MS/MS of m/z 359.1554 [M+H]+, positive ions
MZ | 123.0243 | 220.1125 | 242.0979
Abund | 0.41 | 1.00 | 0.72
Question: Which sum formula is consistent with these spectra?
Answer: C23H19FN2O
Question: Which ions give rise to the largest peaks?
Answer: 242.0979 C15H13FNO+, 220.1125 C16H14N+, 123.0243 C7H4FO+
Question: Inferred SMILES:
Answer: O=C(NCC(c1ccccc1)c1c[nH]c2ccccc12)c1ccccc1F
Question: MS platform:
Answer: Orbitrap ID-X
Question: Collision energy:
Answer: NCE 20
